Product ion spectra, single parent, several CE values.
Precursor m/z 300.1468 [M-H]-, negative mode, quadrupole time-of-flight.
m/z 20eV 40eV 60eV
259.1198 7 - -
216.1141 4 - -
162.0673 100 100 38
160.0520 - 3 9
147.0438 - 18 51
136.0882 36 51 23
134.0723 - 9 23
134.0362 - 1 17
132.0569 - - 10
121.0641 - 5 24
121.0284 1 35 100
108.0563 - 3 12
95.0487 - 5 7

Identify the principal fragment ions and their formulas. 162.0673 C8H8N3O-, 136.0882 C7H10N3-, 134.0723 C7H8N3-, 134.0362 C6H4N3O-, 108.0563 C5H6N3-. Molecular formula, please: C15H19N5O2. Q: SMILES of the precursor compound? Cc1noc(C2CC2)c1NC(=O)Nc1cc(C2CC2C)n[nH]1. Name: 1-(5-cyclopropyl-3-methyl-1,2-oxazol-4-yl)-3-[3-(2-methylcyclopropyl)-1H-pyrazol-5-yl]urea.
